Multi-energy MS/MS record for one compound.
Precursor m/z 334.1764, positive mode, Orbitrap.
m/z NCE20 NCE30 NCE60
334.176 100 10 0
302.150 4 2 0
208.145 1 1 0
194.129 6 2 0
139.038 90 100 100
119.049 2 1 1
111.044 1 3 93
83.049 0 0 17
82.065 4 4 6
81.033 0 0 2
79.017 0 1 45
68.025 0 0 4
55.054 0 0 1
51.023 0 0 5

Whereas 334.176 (C17H24N3O4+) is the most intense fragment under gentle conditions, 139.038 (C7H7O3+) prevails under harsh ones.
{"adduct": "[M+H]+", "formula": "C17H23N3O4", "smiles": "COC(=O)c1ccc(CN2CCC(c3nnc(C(C)C)o3)CC2)o1"}
